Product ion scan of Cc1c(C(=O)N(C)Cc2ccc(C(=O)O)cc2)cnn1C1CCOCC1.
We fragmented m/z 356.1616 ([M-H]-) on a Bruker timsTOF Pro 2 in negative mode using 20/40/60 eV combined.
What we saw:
0-5% | 108.0308,202.0084
5-30% | 135.0919,165.1021
30-100% | 228.1142,356.1590
